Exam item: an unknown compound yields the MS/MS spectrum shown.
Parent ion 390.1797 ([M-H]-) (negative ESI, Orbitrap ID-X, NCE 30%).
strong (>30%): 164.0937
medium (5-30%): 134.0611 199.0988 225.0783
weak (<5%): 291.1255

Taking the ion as [M-H]-, the neutral mass is 390.1797 + 1.0073 = 391.1870 Da.
Candidates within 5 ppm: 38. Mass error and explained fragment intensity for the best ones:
C19H21N9O +0.2 ppm, 100%
C16H22FN9O2 -2.7 ppm, 100%
C18H25N5O5 +3.6 ppm, 97%
C17H26N7O2P -4.0 ppm, 97%
C18H26ClN7O -4.5 ppm, 97%
Tied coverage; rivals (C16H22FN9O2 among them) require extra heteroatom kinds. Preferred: C19H21N9O, +0.2 ppm, RDBE 14.
The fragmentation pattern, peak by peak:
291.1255 C17H15N4O-, loss of C2H5N5
225.0783 C12H9N4O-, loss of C7H11N5
199.0988 C11H11N4-, loss of C8H9N5O
164.0937 C7H10N5-, loss of C12H10N4O
Rough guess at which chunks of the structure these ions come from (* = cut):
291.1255 *C(C)=C(C(=O)Nc1cccc(-c2n[nH]c(C3CC3)n2)c1)C(*)C
225.0783 *C(=O)Nc1cccc(-c2n[nH]c(C3CC3)n2)c1
199.0988 *Nc1cccc(-c2n[nH]c(C3CC3)n2)c1
164.0937 *C1=C(C)N(C)c2nnnn2C1C
The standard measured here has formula C19H21N9O and structure CC1=C(C(=O)Nc2cccc(-c3n[nH]c(C4CC4)n3)c2)C(C)n2nnnc2N1C.
